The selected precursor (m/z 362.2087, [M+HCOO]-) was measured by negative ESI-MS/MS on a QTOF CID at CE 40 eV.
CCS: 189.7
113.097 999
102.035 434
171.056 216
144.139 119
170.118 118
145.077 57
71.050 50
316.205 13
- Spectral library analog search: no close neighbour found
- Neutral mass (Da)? 317.2103
- Candidate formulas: C18H27N3O2 (+0.5 ppm), C11H27N9S (-1.6 ppm), C16H32NO3P (-4.7 ppm), C16H26F3N3 (+8.2 ppm), C14H23N9 (+9.0 ppm); 11 CHNOPSFCl formulas within 10 ppm
- What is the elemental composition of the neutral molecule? C18H27N3O2
- List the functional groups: alcohol, nitrile, urea, benzene ring
- Top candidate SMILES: CC(NC(=O)NCC(C)(C)C(O)C(C)C)c1cccc(C#N)c1
